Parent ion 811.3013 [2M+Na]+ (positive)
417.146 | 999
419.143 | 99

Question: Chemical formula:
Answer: C19H26N2O5S
Question: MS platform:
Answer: Bruker timsTOF Pro 2
Question: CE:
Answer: 40 eV
Question: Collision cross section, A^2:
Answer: 268.1
